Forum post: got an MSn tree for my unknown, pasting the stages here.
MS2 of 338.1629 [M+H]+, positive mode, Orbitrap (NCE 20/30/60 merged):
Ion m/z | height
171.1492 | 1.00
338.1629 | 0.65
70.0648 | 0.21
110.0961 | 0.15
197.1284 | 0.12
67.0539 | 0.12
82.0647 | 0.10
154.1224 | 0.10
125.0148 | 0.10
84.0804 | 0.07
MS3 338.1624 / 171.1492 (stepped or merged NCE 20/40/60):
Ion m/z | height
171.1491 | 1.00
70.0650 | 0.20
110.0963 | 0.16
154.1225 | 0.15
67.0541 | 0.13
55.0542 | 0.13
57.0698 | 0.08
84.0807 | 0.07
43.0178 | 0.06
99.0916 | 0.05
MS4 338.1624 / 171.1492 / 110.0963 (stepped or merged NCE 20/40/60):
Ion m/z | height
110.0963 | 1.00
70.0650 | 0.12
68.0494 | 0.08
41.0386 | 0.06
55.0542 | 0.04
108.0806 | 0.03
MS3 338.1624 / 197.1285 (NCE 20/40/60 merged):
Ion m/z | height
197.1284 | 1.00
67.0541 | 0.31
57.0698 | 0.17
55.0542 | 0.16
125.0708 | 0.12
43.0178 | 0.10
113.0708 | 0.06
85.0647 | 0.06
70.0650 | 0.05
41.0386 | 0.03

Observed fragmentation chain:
C17H25ClN3O2+, minus C8H6ClNO gives C9H19N2O+, minus C2H7NO gives C7H12N+
C17H25ClN3O2+, minus C7H8ClN gives C10H17N2O2+
FORMULA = C17H24ClN3O2
SMILES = O=C(NCc1ccc(Cl)cc1)NC1CCN(C2CCOCC2)C1
